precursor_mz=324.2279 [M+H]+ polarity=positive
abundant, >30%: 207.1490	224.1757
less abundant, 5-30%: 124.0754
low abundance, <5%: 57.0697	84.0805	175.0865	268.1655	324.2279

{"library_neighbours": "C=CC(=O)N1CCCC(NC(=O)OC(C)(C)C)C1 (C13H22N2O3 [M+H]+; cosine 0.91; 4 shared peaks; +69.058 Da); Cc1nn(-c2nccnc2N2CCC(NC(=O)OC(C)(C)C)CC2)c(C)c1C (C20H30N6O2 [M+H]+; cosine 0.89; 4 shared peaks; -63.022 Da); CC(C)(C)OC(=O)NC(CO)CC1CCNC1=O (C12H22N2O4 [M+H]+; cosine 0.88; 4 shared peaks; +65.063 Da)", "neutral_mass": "323.2209", "formula": "C17H29N3O3", "diagnostic_ions": "84.0805 = tetrahydropyridinium (piperidine type), 57.0697 = butyl cation", "smiles": "CC(C)c1ocnc1CN1CCC(NC(=O)OC(C)(C)C)CC1", "instrument": "Orbitrap ID-X", "collision_energy": "NCE 30"}
